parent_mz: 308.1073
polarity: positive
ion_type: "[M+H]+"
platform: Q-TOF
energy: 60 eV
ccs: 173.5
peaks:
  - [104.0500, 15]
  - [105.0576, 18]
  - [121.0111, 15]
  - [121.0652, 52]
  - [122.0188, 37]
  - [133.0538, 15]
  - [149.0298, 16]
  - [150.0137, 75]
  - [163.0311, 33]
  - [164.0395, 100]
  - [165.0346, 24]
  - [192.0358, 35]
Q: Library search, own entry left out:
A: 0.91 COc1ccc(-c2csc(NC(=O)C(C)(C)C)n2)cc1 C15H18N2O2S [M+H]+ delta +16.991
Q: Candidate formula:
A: C14H17N3O3S
Q: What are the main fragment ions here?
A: 192.0358 C9H8N2OS+; 163.0311 C8H7N2S+; 150.0137 C6H4N3S+; 149.0298 C8H7NS+
Q: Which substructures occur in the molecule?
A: alcohol; methoxy; urea; benzene ring; thiazole
Q: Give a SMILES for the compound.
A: COc1ccc(-c2csc(NC(=O)NC(C)CO)n2)cc1
